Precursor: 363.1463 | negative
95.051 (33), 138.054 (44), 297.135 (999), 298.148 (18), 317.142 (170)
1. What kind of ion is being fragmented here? [M+HCOO]-
2. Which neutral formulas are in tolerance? C11H19F5N4O (+0.6 ppm), C16H19FN4O2 (-3.5 ppm), C13H20F2N4O3 (-7.1 ppm); 39 CHNOPSFCl formulas within 10 ppm
3. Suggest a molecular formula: C16H19FN4O2
4. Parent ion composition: C17H20FN4O4-
5. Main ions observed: 317.142 C16H18FN4O2-; 297.135 C16H17N4O2-; 138.054 C7H8NO2-
6. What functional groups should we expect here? amide; pyrrolidine; furan
7. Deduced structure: O=C(CCc1ccco1)NCC1CC(F)CN1c1cccnn1
8. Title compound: N-{[(2S,4S)-4-fluoro-1-(pyridazin-3-yl)pyrrolidin-2-yl]methyl}-3-(furan-2-yl)propanamide
9. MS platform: Bruker timsTOF Pro 2
10. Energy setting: 20 eV
11. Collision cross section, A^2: 196.6
